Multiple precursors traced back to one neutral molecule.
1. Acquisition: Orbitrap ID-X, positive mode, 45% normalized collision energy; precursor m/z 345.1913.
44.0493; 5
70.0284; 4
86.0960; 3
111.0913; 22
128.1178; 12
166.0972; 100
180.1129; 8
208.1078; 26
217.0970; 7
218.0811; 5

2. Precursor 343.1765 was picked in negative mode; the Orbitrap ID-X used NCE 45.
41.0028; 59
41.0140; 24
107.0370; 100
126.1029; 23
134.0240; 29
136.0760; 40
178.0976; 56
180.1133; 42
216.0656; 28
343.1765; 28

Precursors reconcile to 344.1840 from 345.1913 as [M+H]+; 344.1838 from 343.1765 as [M-H]-.
Question: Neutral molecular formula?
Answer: C18H24N4O3
Question: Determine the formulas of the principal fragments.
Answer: from the [M-H]- precursor, 180.1133 C9H14N3O-, 178.0976 C9H12N3O-, 136.0760 C8H10NO-, 134.0240 C7H4NO2-, 41.0028 C2HO-
Question: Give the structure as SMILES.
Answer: CCOc1ccc(NC(=O)C2CC(=O)NC(N3CCCCC3)=N2)cc1
Question: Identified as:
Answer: N-(4-ethoxyphenyl)-6-oxo-2-(1-piperidinyl)-3,4,5,6-tetrahydro-4-pyrimidinecarboxamide
